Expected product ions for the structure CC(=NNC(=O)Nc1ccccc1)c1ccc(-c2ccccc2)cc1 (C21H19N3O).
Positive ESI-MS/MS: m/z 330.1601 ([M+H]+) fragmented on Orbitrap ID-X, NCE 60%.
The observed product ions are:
mass/charge, Height, Annotation
83.0237, 0.11, C3H3N2O+
94.0648, 0.82, C6H8N+
95.0489, 0.06, 
105.0694, 0.07, 
133.0630, 0.32, C7H7N3+
152.0617, 0.79, C12H8+
153.0696, 1.00, C12H9+
167.0853, 0.47, 
179.0726, 0.21, C13H9N+
180.0805, 0.70, C13H10N+
181.0644, 0.09, 
194.0961, 0.57, C14H12N+
195.1040, 0.31, C14H13N+
208.0867, 0.17, C13H10N3+
209.0946, 0.15, C13H11N3+
237.1020, 0.28, C15H13N2O+
